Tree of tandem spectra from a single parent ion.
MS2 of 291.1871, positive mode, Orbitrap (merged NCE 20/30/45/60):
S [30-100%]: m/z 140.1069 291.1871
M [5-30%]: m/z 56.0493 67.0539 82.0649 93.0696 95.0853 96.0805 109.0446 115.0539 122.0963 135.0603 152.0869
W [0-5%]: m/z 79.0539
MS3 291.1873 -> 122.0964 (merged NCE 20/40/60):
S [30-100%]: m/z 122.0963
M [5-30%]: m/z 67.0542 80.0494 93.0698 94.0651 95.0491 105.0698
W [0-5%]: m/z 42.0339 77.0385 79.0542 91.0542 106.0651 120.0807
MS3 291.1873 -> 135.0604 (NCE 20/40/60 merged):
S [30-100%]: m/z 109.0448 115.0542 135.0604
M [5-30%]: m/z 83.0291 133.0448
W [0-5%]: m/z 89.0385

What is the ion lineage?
C17H24FN2O+ -(C9H12FNO)-> C8H12N+
C17H24FN2O+ -(C8H16N2O)-> C9H8F+
- Ion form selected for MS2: [M+H]+
- Predicted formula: C17H23FN2O
- What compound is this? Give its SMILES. O=C(CCC1CCNCC1)NC1CC1c1cccc(F)c1
